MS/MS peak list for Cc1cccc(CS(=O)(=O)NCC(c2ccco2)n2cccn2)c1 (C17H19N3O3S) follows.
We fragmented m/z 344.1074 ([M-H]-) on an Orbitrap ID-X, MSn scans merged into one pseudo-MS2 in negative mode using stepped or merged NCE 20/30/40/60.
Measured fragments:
(61.9705 7) | (63.9623 16) | (64.9699 20) | (67.0295 100) | (78.9732 95) | (91.9805 14) | (184.0432 42) | (344.1064 61)
